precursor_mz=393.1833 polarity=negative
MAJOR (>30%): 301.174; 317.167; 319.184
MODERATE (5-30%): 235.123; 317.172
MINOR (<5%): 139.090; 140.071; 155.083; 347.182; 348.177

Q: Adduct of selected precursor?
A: [M+HCOO]-
Q: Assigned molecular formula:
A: C19H25FN2O3
Q: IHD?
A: 8
Q: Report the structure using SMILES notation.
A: C1CCC(O)C(=O)N(CC(=O)NCC2(Cc3ccc(F)cc3)CC2)C1
Q: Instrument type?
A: Bruker timsTOF Pro 2
Q: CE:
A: 40 eV
Q: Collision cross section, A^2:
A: 194.6
